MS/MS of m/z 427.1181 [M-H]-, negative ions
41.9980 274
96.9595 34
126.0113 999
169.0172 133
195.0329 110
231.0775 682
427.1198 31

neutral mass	428.1251
candidate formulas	C18H24N2O8S (+0.1 ppm), C21H21ClN4O4 (+0.6 ppm), C11H28Cl2FN6O4P (-4.0 ppm); 126 CHNOPSFCl formulas within 5 ppm
formula	C21H21ClN4O4
fragments	231.0775 C12H11N2O3-, 126.0113 C6H5ClN-, 41.9980 CNO-
diagnostic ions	41.9980 = cyanate
groups	methoxy, urea, benzene ring, aryl chloride
smiles	COc1ccc(-c2ccc(=O)n(CCNC(=O)Nc3ccccc3Cl)n2)cc1OC
instrument	Orbitrap ID-X
collision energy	NCE 20%
